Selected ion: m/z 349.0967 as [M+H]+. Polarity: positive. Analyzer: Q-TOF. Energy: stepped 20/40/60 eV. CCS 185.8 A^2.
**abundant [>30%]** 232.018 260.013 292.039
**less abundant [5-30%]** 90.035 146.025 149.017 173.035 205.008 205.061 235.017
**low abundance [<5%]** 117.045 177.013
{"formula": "C15H16N4O4S", "precursor_ion": "C15H17N4O4S+", "groups": "ester, amide, methoxy, thioether, pyridine, pyrimidine", "smiles": "C=CCNC(=O)CSc1nc2nc(C)cc(C(=O)OC)c2c(=O)[nH]1"}
